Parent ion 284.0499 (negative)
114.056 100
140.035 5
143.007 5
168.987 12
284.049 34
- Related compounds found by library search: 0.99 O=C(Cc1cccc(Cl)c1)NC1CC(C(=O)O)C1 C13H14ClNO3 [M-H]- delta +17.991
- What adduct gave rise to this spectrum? [M-H]-
- Formula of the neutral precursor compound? C13H13ClFNO3
- Write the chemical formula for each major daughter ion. 168.987 C8H3ClFO-, 140.035 C6H6NO3-, 114.056 C5H8NO2-
- Unsaturation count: 7
- Please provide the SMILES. O=C(Cc1ccc(F)cc1Cl)NC1CC(C(=O)O)C1
- Instrument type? Bruker timsTOF Pro 2
- Which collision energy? 20 eV
- Collision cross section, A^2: 162.8
